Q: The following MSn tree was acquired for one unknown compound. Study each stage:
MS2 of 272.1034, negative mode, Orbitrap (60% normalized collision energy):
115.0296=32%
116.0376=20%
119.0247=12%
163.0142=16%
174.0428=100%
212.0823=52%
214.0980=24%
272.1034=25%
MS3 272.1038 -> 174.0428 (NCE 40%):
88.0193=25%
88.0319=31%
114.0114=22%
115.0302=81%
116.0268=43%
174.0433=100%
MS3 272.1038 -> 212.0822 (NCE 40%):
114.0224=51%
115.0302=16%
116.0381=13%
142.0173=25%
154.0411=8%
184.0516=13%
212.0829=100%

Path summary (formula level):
C14H14N3O3- -(C5H8NO)-> C9H6N2O2-
C14H14N3O3- -(C2H4O2)-> C12H10N3O-
Give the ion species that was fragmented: [M-H]-. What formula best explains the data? C14H15N3O3. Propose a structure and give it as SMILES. O=C(c1ccc2[nH]nc(C(=O)OC)c2c1)N1CCCC1.
